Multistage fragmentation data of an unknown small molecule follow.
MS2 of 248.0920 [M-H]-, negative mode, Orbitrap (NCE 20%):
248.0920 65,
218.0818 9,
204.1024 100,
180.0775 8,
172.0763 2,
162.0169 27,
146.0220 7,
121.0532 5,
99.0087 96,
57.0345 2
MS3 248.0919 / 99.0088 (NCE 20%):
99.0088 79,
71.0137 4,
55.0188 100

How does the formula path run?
C13H14NO4-, minus C9H11NO gives C4H3O3-
FORMULA: C13H15NO4
SMILES: COc1ccc(C)cc1N1CC(C(=O)O)CC1=O
NAME: 1-(2-methoxy-5-methylphenyl)-5-oxopyrrolidine-3-carboxylic acid
